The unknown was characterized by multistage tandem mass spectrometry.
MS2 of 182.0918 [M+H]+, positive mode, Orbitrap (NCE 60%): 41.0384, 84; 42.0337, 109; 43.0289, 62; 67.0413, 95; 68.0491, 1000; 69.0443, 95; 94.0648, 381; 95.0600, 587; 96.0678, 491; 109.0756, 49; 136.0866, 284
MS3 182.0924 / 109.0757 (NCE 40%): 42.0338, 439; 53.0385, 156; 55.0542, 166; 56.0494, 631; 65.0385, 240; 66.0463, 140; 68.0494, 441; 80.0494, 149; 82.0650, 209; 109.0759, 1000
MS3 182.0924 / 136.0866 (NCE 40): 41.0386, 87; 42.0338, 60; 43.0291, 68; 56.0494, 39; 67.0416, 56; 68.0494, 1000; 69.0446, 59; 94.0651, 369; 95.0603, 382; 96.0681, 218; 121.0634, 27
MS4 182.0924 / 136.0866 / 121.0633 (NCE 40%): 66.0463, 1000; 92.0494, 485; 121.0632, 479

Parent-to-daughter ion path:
C8H12N3O2+, minus CH2O2 gives C7H10N3+, minus CH3 gives C6H7N3+
formula: C8H11N3O2
smiles: Cn1nc(C2CC2)nc1CC(=O)O
